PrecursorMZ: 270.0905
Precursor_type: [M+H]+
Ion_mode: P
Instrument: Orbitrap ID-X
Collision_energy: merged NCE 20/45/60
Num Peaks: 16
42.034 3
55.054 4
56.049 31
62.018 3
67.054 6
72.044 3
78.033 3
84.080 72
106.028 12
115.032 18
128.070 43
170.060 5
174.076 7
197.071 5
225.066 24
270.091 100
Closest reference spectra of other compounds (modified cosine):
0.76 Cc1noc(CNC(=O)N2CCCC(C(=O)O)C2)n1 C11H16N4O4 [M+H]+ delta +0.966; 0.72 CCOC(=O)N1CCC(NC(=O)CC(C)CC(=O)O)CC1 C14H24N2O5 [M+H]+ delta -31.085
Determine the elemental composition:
C11H15N3O3S
Determine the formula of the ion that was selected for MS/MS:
C11H16N3O3S+
Major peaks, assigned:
128.070 C6H10NO2+; 84.080 C5H10N+; 56.049 C3H6N+
Connectivity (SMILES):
CCc1nnsc1C(=O)N1CCCC(C(=O)O)C1
